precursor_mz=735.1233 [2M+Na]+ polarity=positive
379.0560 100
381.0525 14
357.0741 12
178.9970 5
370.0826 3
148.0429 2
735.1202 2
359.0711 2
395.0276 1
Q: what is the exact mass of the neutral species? 356.0665
Give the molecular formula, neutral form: C15H17FN2O3S2
What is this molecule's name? [1-(4-fluoro-1-benzothiophene-2-carbonyl)piperidin-3-yl]methanesulfonamide
Tentative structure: NS(=O)(=O)CC1CCCN(C(=O)c2cc3c(F)cccc3s2)C1
MS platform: Bruker timsTOF Pro 2
CE: 20/40/60 eV combined
CCS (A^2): 251.0
